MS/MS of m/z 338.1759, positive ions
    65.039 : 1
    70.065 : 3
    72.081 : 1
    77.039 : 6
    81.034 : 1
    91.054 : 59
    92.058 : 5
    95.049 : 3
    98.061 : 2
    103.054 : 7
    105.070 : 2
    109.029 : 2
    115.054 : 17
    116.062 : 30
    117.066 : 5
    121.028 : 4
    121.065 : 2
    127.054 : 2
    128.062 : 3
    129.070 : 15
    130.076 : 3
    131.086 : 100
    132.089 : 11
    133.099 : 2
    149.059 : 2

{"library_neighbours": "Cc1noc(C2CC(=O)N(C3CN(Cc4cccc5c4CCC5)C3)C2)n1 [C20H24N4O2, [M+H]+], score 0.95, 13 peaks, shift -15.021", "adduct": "[M+H]+", "formula": "C21H23NO3", "fragments": "131.086 C10H11+, 116.062 C9H8+, 91.054 C7H7+", "diagnostic_ions": "91.054 = benzyl/tropylium, 77.039 = phenyl", "groups": "amide, benzene ring", "smiles": "CN(CC1COc2ccccc2O1)C(=O)Cc1ccc2c(c1)CCC2", "name": "N-[(2,3-dihydro-1,4-benzodioxin-2-yl)methyl]-2-(2,3-dihydro-1H-inden-5-yl)-N-methylacetamide", "instrument": "Bruker timsTOF Pro 2", "collision_energy": "60 eV", "ccs": "180.4"}
